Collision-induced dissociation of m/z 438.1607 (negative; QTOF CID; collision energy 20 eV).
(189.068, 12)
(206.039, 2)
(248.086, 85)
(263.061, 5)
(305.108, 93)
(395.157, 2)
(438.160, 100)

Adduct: [M-H]-
Neutral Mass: 439.1678
Candidate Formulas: C22H25N5O3S (+0.4 ppm), C11H28ClF2N9O3S (-2.9 ppm), C17H33Cl2F2NO5 (-5.5 ppm); 184 CHNOPSFCl formulas within 10 ppm
Formula: C22H25N5O3S
Smiles: c1ccc(CNC(=O)NC(=O)CSc2nnc(-c3ccc(OC)cc3)n2C(C)C)cc1
